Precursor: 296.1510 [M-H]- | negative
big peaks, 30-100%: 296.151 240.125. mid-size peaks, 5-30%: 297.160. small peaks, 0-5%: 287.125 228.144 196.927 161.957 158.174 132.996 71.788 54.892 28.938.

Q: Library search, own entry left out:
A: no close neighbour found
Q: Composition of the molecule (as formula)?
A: C16H19N5O
Q: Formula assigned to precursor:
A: C16H18N5O-
Q: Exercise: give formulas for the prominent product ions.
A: 240.125 C13H14N5-
Q: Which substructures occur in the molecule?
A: nitrile, pyridine
Q: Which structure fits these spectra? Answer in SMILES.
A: CCc1nnc(CC2CCC(Nc3ccc(C#N)cn3)C2)o1
Q: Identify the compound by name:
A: 6-{[(1S,3R)-3-[(5-ethyl-1,3,4-oxadiazol-2-yl)methyl]cyclopentyl]amino}pyridine-3-carbonitrile
Q: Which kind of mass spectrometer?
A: Bruker timsTOF Pro 2
Q: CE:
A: 20 eV
Q: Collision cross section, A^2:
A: 187.8
